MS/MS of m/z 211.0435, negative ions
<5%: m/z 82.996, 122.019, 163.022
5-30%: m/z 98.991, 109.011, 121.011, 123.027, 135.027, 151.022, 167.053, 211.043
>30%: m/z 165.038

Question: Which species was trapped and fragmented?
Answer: [M-H]-
Question: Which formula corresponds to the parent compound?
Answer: C10H12O3S
Question: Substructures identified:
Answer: carboxylic acid; thiophene
Question: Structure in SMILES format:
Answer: O=C(O)C1(c2cccs2)CCOCC1
Question: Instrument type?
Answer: Orbitrap ID-X
Question: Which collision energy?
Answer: merged NCE 15/20/60
